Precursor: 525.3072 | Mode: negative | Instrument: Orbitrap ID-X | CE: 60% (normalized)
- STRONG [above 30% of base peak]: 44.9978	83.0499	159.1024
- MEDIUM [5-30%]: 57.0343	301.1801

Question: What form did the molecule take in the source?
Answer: [M+HCOO]-
Question: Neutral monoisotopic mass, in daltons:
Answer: 480.3087
Question: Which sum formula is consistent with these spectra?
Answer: C27H44O7
Question: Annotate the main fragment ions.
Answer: 301.1801 C19H25O3-; 159.1024 C8H15O3-; 83.0499 C5H7O-; 57.0343 C3H5O-
Question: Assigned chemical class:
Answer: Bile acids, alcohols and derivatives
Question: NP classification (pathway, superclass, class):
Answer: Terpenoids > Steroids
Question: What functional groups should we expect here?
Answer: ketone, alcohol, steroid-type tetracycle
Question: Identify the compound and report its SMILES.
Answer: CC(C)(O)CCC(O)C(C)(O)C1CCC2(O)C3=CC(=O)C4CC(O)C(O)CC4(C)C3CCC12C
Question: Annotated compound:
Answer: 20-HYDROXYECDYSONE
Question: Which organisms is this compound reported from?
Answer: Rhaponticum carthamoides, Ajuga reptans, Rhaponticum integrifolium, Spinacia oleracea and 95 more
